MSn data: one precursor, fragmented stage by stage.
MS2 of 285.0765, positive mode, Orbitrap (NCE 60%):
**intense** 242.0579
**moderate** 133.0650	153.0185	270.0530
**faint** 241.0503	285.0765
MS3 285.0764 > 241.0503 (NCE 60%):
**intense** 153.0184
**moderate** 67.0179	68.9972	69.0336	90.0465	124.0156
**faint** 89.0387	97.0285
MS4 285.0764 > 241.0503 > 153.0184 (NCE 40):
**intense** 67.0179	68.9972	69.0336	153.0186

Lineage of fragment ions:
C16H13O5+ -(C2H4O)-> C14H9O4+
{"adduct": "[M+H]+", "formula": "C16H12O5", "name": "acacetin", "smiles": "COc1ccc(-c2cc(=O)c3c(O)cc(O)cc3o2)cc1"}
